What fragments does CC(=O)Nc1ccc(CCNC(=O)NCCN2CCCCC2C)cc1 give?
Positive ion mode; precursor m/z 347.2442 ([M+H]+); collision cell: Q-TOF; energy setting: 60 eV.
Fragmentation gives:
{"Mz": [87.055, 93.070, 99.055, 103.054, 120.081, 121.065, 126.128, 162.092], "relInt": [4, 2, 7, 8, 100, 3, 9, 3]}
